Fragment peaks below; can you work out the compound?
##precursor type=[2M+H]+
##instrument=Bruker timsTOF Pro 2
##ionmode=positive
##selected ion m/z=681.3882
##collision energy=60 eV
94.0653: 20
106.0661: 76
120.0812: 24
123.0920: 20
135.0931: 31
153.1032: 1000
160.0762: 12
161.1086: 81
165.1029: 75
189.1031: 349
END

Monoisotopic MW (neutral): 340.1899. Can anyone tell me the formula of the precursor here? C38H49N8O4+. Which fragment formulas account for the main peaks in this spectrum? 189.1031 C11H13N2O+, 161.1086 C10H13N2+, 153.1032 C8H13N2O+. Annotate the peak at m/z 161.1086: C10H13N2+. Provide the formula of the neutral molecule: C19H24N4O2. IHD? 10. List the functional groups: lactam; secondary amine; benzene ring; pyrazole. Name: 3-({[2-(1-methyl-1H-pyrazol-4-yl)oxolan-3-yl]methyl}amino)-1-phenylpyrrolidin-2-one. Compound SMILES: Cn1cc(C2OCCC2CNC2CCN(c3ccccc3)C2=O)cn1.
